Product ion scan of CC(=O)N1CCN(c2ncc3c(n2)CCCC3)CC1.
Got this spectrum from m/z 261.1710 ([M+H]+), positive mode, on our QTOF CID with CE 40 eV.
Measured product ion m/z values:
STRONG (> 30 %)	176.1193
MEDIUM (5–30 %)	148.0881,150.1034,219.1612
WEAK (≤ 5 %)	86.0605,202.1350,243.1611
Collision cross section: 162.4
